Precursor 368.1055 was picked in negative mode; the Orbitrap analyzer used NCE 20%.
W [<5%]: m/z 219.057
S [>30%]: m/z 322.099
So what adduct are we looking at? [M+HCOO]-. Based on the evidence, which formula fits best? C18H14FN3O2. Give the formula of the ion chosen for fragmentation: C19H15FN3O4-. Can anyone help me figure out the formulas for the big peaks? 322.099 C18H13FN3O2-. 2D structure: N#Cc1ccc(C(=O)NC2CCN(c3ccc(F)cc3)C2=O)cc1.
